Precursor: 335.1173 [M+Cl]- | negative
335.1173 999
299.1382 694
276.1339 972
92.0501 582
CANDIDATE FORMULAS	C10H20N8OS (-0.6 ppm), C8H22FN6O3P (+1.3 ppm), C17H20N2O3 (+1.7 ppm), C15H22F2N2S (+2.4 ppm); 16 CHNOPSFCl formulas within 5 ppm
FORMULA	C17H20N2O3
GROUPS	urea; benzene ring
SMILES	CCOCCOc1ccccc1NC(=O)Nc1ccccc1
NAME	N-[2-(2-ethoxyethoxy)phenyl]-N'-phenylurea
INSTRUMENT	Orbitrap ID-X
COLLISION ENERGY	NCE 15/20/60 merged
